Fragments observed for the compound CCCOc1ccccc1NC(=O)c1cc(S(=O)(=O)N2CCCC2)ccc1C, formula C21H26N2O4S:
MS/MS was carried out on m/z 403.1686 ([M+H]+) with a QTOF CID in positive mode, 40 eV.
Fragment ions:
91.055/7 C7H7+
107.049/4 C7H7O+
119.050/92 C8H7O+
134.037/16 C8H6O2+
135.045/41 C8H7O2+
183.012/100 C8H7O3S+
185.009/7
252.069/47 C12H14NO3S+
CCS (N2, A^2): 201.8
